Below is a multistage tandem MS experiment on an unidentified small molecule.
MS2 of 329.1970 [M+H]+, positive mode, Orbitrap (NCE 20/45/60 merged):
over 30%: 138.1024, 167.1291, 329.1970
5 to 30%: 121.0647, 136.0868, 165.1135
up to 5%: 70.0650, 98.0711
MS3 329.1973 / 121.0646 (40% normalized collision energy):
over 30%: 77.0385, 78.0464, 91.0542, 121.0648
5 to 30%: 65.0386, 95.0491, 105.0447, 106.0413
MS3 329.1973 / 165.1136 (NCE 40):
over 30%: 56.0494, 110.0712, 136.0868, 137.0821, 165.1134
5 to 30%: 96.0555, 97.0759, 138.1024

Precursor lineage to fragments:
C18H25N4O2+, minus C10H16N4O gives C8H9O+
C18H25N4O2+, minus C10H12O2 gives C8H13N4+
- Neutral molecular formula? C18H24N4O2
- Structure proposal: COc1ccc(CCC(=O)N2CCCC(c3n[nH]c(C)n3)C2)cc1
- Putative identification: 3-(4-METHOXYPHENYL)-1-[3-(5-METHYL-4H-1,2,4-TRIAZOL-3-YL)PIPERIDIN-1-YL]PROPAN-1-ONE
